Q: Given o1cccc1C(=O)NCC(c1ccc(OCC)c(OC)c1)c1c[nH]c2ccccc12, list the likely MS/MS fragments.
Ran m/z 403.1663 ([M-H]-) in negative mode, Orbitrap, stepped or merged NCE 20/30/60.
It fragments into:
#1 41.9979 : 54 (CNO-)
#2 110.0239 : 91 (C5H4NO2-)
#3 207.0679 : 8
#4 235.0628 : 63 (C15H9NO2-)
#5 236.0708 : 43 (C15H10NO2-)
#6 250.0861 : 100 (C16H12NO2-)
#7 251.0938 : 9 (C16H13NO2-)
#8 403.1642 : 98 (C24H23N2O4-)
